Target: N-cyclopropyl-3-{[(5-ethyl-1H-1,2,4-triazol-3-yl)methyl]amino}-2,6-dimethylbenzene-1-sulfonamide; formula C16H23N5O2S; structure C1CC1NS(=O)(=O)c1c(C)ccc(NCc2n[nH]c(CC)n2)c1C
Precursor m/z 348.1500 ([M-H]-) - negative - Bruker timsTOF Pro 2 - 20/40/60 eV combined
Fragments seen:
63.963; 4 "O2S-"
106.067; 11
109.065; 14
119.074; 3 "C8H9N-"
120.013; 4 "C3H6NO2S-"
120.082; 3 "C8H10N-"
175.124; 5
184.044; 12 "C8H10NO2S-"
227.130; 3 "C13H15N4-"
228.138; 21
239.086; 100 "C11H15N2O2S-"
251.084; 3 "C12H15N2O2S-"
284.188; 11
348.151; 47 "C16H22N5O2S-"
